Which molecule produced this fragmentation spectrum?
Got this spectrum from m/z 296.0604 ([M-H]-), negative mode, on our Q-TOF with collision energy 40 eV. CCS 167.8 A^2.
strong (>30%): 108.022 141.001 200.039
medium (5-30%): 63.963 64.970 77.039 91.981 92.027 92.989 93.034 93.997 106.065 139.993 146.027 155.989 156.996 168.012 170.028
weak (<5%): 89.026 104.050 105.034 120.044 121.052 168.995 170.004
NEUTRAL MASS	297.0671
PRECURSOR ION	C13H14NO5S-
FRAGMENTS	200.039 C8H10NO3S-, 156.996 C6H5O3S-, 146.027 C5H8NO2S-, 141.001 C6H5O2S-, 108.022 C6H4O2-, 93.997 CH4NO2S-, 92.989 CH3NO2S-, 92.027 C6H4O-
FORMULA	C13H15NO5S
RDBE	7
GROUPS	carboxylic acid; methoxy; sulfonamide; benzene ring; alkyne
SMILES	c1cc(C(=O)O)cc(OC)c1S(=O)(=O)N(C)CC#CC
